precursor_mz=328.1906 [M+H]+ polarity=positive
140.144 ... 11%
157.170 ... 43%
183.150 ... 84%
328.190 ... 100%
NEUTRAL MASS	327.1826
CANDIDATE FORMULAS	C12H27ClFN5O2 (-1.2 ppm), C15H26ClN5O (+2.2 ppm), C13H31ClN3O2P (-2.8 ppm), C15H25F4NO2 (+3.6 ppm), C10H26FN7O2S (-6.0 ppm); 27 CHNOPSFCl formulas within 10 ppm
FORMULA	C15H26ClN5O
FRAGMENTS	183.150 C10H19N2O+; 157.170 C9H21N2+; 140.144 C9H18N+
SMILES	CN1CCCC(C)(C)C1CNC(=O)NCc1nn(C)cc1Cl
NAME	3-[(4-chloro-1-methyl-1H-pyrazol-3-yl)methyl]-1-[(1,3,3-trimethylpiperidin-2-yl)methyl]urea
INSTRUMENT	Bruker timsTOF Pro 2
COLLISION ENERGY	20 eV
CCS	177.7
